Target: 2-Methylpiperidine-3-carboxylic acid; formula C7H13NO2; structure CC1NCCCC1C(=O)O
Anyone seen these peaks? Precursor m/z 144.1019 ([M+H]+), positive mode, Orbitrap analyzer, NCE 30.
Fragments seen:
44.0493 8 C2H6N+
55.0540 20 C4H7+
56.0492 5 C3H6N+
58.0649 10 C3H8N+
59.0489 3 C3H7O+
70.0648 7 C4H8N+
82.0648 8 C5H8N+
83.0487 3 C5H7O+
98.0961 100 C6H12N+
101.0594 9 C5H9O2+
126.0909 79 C7H12NO+
144.1016 35 C7H14NO2+
